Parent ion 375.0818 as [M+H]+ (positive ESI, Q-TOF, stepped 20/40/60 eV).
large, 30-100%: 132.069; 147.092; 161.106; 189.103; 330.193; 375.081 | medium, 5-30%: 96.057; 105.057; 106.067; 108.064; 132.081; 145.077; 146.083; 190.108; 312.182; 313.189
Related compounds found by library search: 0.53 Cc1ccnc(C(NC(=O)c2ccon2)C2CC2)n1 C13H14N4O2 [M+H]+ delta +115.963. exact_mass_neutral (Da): 374.0742. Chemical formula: C17H19BrN4O. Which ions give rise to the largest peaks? 189.103 C11H13N2O+, 161.106 C10H13N2+, 147.092 C9H11N2+, 132.069 C8H8N2+, 106.067 C7H8N+. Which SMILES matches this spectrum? Cn1nccc1C12CCC(C1)C2C(=O)NCc1cncc(Br)c1.
